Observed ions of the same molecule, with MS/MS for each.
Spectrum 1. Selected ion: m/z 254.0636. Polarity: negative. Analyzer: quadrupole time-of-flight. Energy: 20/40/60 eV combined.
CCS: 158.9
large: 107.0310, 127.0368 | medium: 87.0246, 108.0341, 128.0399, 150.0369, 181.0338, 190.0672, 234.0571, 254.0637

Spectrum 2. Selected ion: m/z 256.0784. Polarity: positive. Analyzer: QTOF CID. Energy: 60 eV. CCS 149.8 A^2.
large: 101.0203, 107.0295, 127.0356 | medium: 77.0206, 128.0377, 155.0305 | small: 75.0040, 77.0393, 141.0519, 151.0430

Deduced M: 255.0709 from 254.0636 as [M-H]-; 255.0711 from 256.0784 as [M+H]+.
1. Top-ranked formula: C12H11F2NO3
2. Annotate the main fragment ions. from the [M-H]- precursor, 234.0571 C12H9FNO3-; 190.0672 C11H9FNO-; 127.0368 C7H5F2-; 87.0246 C7H3-
3. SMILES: Cc1cc(F)c(C(=O)NC2(C(=O)O)CC2)cc1F
4. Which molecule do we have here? 1-(2,5-difluoro-4-methylbenzamido)cyclopropane-1-carboxylic acid
